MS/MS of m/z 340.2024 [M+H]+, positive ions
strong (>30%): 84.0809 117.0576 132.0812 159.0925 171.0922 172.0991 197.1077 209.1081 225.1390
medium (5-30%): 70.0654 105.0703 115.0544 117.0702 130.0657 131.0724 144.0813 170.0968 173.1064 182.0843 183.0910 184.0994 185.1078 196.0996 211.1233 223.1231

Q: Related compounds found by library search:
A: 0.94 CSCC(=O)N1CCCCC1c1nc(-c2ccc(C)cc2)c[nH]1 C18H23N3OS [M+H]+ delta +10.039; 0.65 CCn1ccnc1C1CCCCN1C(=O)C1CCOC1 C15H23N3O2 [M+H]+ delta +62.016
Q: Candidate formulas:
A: C20H25N3O2 (+1.3 ppm), C15H26ClN7 (+3.8 ppm), C19H30ClNO2 (-4.1 ppm), C17H29N3O2S (-8.6 ppm), C15H23F2N7 (-9.4 ppm); 29 CHNOPSFCl formulas within 10 ppm
Q: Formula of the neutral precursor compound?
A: C20H25N3O2
Q: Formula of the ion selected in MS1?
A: C20H26N3O2+
Q: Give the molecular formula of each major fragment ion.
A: 159.0925 C10H11N2+; 132.0812 C9H10N+; 117.0576 C8H7N+
Q: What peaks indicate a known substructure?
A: 84.0809 = tetrahydropyridinium (piperidine type)
Q: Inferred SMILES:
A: c1(C2CCCCN2C(=O)C2CCOC2)nc(-c2ccc(C)cc2)c[nH]1
Q: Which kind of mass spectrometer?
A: Bruker timsTOF Pro 2
Q: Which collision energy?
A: 60 eV
Q: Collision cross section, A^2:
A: 185.4
